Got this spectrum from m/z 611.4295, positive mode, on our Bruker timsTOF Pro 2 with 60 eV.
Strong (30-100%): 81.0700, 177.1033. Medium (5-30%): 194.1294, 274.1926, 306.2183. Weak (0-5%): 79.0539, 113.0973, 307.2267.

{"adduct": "[2M+H]+", "formula": "C17H27N3O2", "fragments": "306.2183 C17H28N3O2+, 274.1926 C16H24N3O+, 194.1294 C10H16N3O+, 177.1033 C10H13N2O+, 81.0700 C6H9+", "smiles": "COC1CCC(NC(=O)c2cc(C3CCCCC3)n[nH]2)CC1", "name": "3-cyclohexyl-N-(4-methoxycyclohexyl)-1H-pyrazole-5-carboxamide"}
